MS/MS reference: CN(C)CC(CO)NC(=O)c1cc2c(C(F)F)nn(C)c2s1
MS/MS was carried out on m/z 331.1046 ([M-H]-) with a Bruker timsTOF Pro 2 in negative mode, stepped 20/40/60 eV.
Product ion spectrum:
331.1059 (I=57.3)
187.0146 (I=100.0)
167.0081 (I=52.9)
143.0829 (I=61.2)
98.0246 (I=48.3)
94.0097 (I=70.1)
74.0032 (I=23.3)
Ion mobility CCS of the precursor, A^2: 180.3
